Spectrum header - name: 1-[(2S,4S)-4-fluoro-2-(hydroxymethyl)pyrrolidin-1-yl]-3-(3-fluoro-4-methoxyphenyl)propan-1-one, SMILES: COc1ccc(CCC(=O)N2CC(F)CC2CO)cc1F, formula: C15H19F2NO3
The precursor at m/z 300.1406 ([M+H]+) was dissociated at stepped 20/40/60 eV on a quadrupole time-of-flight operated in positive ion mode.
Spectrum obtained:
above 30% of base peak: m/z 102.072 [C5H9FN+]	120.082 [C5H11FNO+]	139.056	300.142 [C15H20F2NO3+]
5-30%: m/z 77.039 [C6H5+]	82.066 [C5H8N+]	105.034 [C7H5O+]
below 5%: m/z 80.050 [C5H6N+]	96.037 [C6H5F+]	100.076 [C5H10NO+]	109.045 [C7H6F+]	124.032 [C7H5FO+]	153.072	282.131 [C15H18F2NO2+]
